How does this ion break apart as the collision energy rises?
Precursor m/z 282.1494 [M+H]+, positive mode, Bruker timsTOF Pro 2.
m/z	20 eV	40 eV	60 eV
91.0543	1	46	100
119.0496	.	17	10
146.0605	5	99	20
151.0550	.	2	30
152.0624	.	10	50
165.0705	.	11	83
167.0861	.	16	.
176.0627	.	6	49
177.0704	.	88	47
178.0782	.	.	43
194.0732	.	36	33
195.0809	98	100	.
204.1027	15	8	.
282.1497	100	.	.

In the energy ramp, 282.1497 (C18H20NO2+) starts as the base peak and 91.0543 (C7H7+) ends as it.
FORMULA: C18H19NO2
NAME: [1-(2-benzylbenzoyl)azetidin-3-yl]methanol
SMILES: O=C(c1ccccc1Cc1ccccc1)N1CC(CO)C1
